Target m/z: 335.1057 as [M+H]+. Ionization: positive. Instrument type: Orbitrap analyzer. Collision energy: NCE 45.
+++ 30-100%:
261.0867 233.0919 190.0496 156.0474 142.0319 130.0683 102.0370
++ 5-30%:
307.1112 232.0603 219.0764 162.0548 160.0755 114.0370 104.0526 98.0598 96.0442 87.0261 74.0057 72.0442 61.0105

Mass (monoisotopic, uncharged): 334.0987
Assign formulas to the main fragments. 261.0867 C13H13N2O4+; 233.0919 C12H13N2O3+; 232.0603 C12H10NO4+; 190.0496 C10H8NO3+; 156.0474 C7H10NOS+; 142.0319 C6H8NOS+; 130.0683 C6H12NS+; 102.0370 C4H8NS+
Seeing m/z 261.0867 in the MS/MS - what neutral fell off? C3H6S
Q: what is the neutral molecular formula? C16H18N2O4S
Degrees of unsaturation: 9
Please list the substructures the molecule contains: ester, imide, methoxy, tertiary amine, thioether, benzene ring
Can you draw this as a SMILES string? COC(=O)c1ccc(N2C(=O)CC(N3CCSCC3)C2=O)cc1
